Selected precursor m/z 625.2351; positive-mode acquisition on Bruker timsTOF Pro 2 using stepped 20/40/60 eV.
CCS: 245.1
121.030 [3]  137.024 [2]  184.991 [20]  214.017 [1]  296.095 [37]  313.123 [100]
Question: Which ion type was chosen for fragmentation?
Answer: [2M+H]+
Question: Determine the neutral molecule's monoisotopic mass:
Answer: 312.1144
Question: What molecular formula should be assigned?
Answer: C14H20N2O4S
Question: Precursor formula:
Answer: C28H41N4O8S2+
Question: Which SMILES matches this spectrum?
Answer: CC(N)C1CCCCN1S(=O)(=O)c1ccc2c(c1)OCO2
